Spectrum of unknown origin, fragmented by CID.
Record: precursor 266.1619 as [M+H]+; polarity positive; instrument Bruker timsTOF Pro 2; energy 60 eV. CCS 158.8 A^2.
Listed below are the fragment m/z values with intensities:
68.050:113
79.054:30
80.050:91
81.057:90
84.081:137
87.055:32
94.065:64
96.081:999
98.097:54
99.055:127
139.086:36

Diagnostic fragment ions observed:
84.081 = tetrahydropyridinium (piperidine type)
So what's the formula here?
C12H19N5O2
Can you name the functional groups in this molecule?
tertiary amine; urea; piperidine
Write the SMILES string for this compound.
N1(C2CCCN(Cc3nc(C)no3)C2)CCNC1=O
